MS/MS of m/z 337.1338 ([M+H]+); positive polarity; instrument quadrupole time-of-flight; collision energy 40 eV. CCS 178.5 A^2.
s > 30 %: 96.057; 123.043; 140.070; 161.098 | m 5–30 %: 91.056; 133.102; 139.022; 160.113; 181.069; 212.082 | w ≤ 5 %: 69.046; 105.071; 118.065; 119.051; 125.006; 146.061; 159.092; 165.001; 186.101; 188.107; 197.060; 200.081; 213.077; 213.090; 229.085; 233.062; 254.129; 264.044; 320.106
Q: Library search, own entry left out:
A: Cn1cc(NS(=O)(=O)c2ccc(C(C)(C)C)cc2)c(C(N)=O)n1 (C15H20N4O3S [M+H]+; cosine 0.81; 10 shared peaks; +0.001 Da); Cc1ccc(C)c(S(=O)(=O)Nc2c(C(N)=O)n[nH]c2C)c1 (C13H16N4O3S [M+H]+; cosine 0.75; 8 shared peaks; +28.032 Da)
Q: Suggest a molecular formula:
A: C15H20N4O3S
Q: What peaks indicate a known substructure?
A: 91.056 = benzyl/tropylium
Q: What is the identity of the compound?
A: 5-methyl-4-[4-(2-methylpropyl)benzenesulfonamido]-1H-pyrazole-3-carboxamide
Q: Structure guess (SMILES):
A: Cc1[nH]nc(C(N)=O)c1NS(=O)(=O)c1ccc(CC(C)C)cc1
